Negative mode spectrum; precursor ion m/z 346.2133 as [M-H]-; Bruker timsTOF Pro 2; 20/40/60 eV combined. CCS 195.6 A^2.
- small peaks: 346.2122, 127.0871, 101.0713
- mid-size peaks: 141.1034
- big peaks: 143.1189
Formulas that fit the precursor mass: C19H29N3O3 (-0.9 ppm), C17H28F3N3O (+6.1 ppm), C18H34ClNO3 (-6.2 ppm), C17H26FN7 (-8.1 ppm); 18 CHNOPSFCl formulas within 10 ppm. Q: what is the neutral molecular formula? C19H29N3O3. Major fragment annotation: 143.1189 C7H15N2O-, 141.1034 C7H13N2O-, 127.0871 C6H11N2O-. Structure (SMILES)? COc1cccc(C2CC(NC(=O)N(CCNC(C)=O)C(C)C)C2)c1.
